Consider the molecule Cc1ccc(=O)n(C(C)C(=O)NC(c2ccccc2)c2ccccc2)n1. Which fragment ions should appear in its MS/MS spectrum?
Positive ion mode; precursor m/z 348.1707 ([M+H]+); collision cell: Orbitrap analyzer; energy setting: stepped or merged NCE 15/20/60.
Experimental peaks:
167.086  100 / 165.066  62 / 137.071  43 / 152.062  19 / 166.078  7 / 111.055  3
